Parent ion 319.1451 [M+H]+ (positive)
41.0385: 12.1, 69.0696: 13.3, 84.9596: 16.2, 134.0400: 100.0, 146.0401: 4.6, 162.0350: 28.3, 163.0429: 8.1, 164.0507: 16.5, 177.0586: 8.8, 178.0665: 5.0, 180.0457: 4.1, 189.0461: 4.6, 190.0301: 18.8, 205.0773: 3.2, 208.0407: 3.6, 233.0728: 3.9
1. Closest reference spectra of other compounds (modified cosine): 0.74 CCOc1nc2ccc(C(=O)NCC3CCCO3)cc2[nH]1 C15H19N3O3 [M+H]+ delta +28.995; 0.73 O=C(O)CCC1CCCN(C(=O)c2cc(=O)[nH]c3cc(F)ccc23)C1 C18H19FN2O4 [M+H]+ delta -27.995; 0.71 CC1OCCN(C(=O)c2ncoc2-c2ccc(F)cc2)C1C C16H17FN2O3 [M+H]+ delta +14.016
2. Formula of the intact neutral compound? C17H19FN2O3
3. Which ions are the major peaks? 190.0301 C10H5FNO2+; 164.0507 C9H7FNO+; 162.0350 C9H5FNO+; 134.0400 C8H5FN+; 69.0696 C5H9+
4. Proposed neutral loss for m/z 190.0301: C7H15NO
5. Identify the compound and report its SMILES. CCC1(C)COCCN1C(=O)c1cc(=O)[nH]c2ccc(F)cc12
6. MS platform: Orbitrap ID-X
7. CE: 60% (normalized)
